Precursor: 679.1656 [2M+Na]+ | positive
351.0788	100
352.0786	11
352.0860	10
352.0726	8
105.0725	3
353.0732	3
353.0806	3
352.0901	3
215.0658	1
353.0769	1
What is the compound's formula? C17H16N2O3S
Give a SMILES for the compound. O=C(c1ccoc1)N(CC1CCCO1)c1nc2ccccc2s1
Which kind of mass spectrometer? Bruker timsTOF Pro 2
Energy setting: 20/40/60 eV combined
CCS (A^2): 254.4
